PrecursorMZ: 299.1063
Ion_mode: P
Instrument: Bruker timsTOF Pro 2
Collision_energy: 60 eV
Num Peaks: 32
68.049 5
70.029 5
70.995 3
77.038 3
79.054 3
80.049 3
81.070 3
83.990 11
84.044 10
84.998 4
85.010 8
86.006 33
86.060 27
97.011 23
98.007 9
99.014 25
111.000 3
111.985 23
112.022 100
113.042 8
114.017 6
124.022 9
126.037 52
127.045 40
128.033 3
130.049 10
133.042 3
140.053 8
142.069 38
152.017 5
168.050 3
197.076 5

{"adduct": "[M+H]+", "formula": "C13H18N2O4S", "precursor_ion": "C13H19N2O4S+", "smiles": "CC(C)(C)c1ncsc1C(=O)N1CCOC(C(=O)O)C1"}
